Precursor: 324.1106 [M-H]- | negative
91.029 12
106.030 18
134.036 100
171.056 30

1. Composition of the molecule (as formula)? C16H15N5O3
2. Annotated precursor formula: C16H14N5O3-
3. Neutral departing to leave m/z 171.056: C6H7N3O2
4. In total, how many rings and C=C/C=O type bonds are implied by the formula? 12
5. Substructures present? amide, benzene ring, pyridine
6. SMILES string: NC(=O)c1ccccc1NC(=O)CCn1nc2ccccn2c1=O
7. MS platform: Bruker timsTOF Pro 2
8. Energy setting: 60 eV
9. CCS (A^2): 175.4
